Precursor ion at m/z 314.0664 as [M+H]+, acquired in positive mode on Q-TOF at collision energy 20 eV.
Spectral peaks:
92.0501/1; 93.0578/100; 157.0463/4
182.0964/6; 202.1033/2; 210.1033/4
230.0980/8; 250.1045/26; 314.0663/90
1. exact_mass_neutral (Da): 313.0584
2. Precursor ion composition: C14H14F2NO3S+
3. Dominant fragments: 157.0463 C8H7F2O+; 93.0578 C6H7N+
4. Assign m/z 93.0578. C6H7N+
5. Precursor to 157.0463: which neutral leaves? C6H7NO2S
6. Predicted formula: C14H13F2NO3S
7. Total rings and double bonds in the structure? 8
8. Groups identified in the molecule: benzene ring, pyridine
9. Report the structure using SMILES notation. O=S(=O)(Cc1ccncc1)Cc1cccc(OC(F)F)c1
